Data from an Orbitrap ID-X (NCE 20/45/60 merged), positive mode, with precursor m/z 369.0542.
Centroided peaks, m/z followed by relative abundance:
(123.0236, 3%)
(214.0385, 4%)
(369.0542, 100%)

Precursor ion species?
[M+Na]+
Possible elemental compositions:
C16H15ClN4OS (-1.5 ppm), C13H18N2O5S2 (-2.1 ppm), C10H19O11P (-4.4 ppm), C11H19ClO10 (-4.9 ppm), C16H12ClFN4O2 (+4.9 ppm); 60 CHNOPSFCl formulas within 5 ppm
Proposed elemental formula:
C13H18N2O5S2
Formula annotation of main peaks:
214.0385 C6H11N2NaO3S+
From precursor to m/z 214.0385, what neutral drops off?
C7H7O2S
Which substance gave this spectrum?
N'-[(1,1-dioxidotetrahydro-3-thienyl)acetyl]-4-methylbenzenesulfonohydrazide
Identify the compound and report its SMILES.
Cc1ccc(S(=O)(=O)NNC(=O)CC2CCS(=O)(=O)C2)cc1
